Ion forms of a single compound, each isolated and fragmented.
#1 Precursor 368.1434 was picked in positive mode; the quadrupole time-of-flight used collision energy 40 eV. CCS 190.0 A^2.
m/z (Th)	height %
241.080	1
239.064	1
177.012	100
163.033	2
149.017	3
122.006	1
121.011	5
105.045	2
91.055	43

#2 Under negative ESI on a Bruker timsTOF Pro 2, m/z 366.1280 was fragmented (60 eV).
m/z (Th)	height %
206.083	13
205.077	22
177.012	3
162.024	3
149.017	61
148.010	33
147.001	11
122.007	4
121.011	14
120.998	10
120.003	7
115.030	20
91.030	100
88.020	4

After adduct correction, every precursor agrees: 367.1361 from 368.1434 as [M+H]+, 367.1353 from 366.1280 as [M-H]-.
formula	C20H21N3O2S
fragments	from the [M-H]- precursor, 177.012 C8H5N2OS-, 149.017 C7H5N2S-, 148.010 C7H4N2S-, 147.001 C7H3N2S-
smiles	O=C(c1ccc(-c2cc[nH]n2)s1)N(Cc1ccccc1)CC1(CO)CC1
